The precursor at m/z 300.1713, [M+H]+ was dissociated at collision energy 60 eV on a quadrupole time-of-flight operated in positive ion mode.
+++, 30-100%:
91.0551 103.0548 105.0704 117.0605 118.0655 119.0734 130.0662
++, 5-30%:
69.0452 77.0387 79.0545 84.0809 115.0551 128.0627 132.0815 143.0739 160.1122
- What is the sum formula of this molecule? C17H21N3O2
- Best-matching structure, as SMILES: c1(C2CN(C(=O)C(C)n3ccnc3)CC(C)O2)ccccc1
